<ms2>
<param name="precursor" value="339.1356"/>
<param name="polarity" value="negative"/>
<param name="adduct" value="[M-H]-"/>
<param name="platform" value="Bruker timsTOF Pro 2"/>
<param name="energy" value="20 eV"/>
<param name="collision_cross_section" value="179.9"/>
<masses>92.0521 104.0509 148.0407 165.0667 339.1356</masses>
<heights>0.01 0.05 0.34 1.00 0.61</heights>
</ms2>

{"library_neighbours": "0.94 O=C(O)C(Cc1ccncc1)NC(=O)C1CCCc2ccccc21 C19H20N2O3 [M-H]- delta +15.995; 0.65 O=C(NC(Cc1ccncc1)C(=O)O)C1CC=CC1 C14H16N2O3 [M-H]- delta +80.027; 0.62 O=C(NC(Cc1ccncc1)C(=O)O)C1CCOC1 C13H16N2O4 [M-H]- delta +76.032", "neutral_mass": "340.1423", "formula": "C19H20N2O4", "smiles": "O=C(Cc1ccc2c(c1)CCCO2)NC(Cc1ccncc1)C(=O)O"}
